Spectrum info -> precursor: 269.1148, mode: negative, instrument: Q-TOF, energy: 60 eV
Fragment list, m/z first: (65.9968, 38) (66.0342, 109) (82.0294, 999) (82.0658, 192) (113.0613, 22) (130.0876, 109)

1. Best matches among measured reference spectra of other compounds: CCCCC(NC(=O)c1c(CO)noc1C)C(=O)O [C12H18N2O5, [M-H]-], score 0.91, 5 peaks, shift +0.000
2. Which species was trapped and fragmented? [M-H]-
3. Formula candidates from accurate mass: C8H14F4N6 (+1.7 ppm), C12H18N2O5 (+1.9 ppm), C15H23ClS (+4.4 ppm), C10H23FN2OS2 (-5.6 ppm), C12H18F4O2 (-8.2 ppm); 22 CHNOPSFCl formulas within 10 ppm
4. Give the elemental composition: C12H18N2O5
5. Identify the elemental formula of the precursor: C12H17N2O5-
6. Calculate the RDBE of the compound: 5
7. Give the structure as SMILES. CC(C)CC(NC(=O)c1c(CO)noc1C)C(=O)O
8. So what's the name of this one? (2R)-2-{[3-(hydroxymethyl)-5-methyl-1,2-oxazol-4-yl]formamido}-4-methylpentanoic acid
